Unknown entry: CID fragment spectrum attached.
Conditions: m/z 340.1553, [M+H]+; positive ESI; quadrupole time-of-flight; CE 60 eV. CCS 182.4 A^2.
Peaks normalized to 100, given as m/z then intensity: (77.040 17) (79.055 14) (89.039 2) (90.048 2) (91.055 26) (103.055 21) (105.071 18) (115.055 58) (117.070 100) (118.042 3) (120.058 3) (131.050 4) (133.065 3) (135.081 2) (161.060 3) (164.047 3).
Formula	C20H21NO4
Smiles	COc1cc(C(=O)O)ccc1CCNC(=O)C1CCc2ccccc21
